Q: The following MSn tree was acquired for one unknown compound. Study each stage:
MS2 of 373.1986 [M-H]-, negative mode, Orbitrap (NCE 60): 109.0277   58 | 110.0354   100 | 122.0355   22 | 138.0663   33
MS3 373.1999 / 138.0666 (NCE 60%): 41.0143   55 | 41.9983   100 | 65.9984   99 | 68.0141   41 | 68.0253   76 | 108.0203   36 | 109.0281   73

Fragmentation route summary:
C18H25N6O3-, minus C12H17N3O2 gives C6H8N3O-
Provide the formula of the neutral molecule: C18H26N6O3
SMILES: CCOc1cc(NCC2CC(=O)N(CCOC)C2c2cnn(C)c2)ncn1
